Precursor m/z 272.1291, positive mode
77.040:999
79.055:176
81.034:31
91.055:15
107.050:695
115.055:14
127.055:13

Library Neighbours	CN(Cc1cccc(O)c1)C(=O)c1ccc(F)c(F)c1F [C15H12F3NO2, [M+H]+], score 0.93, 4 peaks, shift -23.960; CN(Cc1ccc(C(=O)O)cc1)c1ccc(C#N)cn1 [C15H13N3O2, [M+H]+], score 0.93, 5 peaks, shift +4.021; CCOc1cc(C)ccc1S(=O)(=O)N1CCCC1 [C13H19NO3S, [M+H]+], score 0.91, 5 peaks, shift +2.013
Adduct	[M+H]+
Neutral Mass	271.1208
Formula	C16H17NO3
Fragments	107.050 C7H7O+; 81.034 C5H5O+; 79.055 C6H7+; 77.040 C6H5+
Smiles	CN(Cc1cccc(O)c1)C(=O)C1CC1c1ccco1
Instrument	Bruker timsTOF Pro 2
Collision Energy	60 eV
Ccs	164.1
